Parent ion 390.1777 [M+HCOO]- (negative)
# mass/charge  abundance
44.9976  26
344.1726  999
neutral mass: 345.1801
candidate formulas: C13H28FNO8 (-1.2 ppm), C17H23N5O3 (-1.7 ppm), C9H25ClFN9O2 (-2.5 ppm); 19 CHNOPSFCl formulas within 5 ppm
formula: C17H23N5O3
fragments: 344.1726 C17H22N5O3-
smiles: CCc1nc(C2CCN(C(=O)c3ccc(OC)nc3OC)CC2)n[nH]1
name: 3-[4-(5-ETHYL-4H-1,2,4-TRIAZOL-3-YL)PIPERIDINE-1-CARBONYL]-2,6-DIMETHOXYPYRIDINE
instrument: Orbitrap ID-X
collision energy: NCE 15
